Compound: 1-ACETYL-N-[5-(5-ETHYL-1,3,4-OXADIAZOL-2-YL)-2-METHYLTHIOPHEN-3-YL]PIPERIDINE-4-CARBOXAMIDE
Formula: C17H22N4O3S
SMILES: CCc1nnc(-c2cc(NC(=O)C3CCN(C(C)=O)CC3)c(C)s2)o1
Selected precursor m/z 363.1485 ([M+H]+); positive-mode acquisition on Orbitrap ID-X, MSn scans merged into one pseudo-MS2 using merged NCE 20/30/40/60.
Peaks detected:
Strong [over 30%] at m/z 154.086 [C8H12NO2+], 126.091 [C7H12NO+], 112.075 [C6H10NO+], 84.081 [C5H10N+], 56.049 [C3H6N+], 55.054 [C4H7+].
Medium [5 to 30%] at m/z 363.148 [C17H23N4O3S+], 307.122 [C14H19N4O2S+], 154.043 [C6H8N3S+], 121.063, 120.055, 112.021 [C5H6NS+], 94.065 [C6H8N+], 72.044 [C3H6NO+], 43.018 [C2H3O+], 42.034 [C2H4N+].
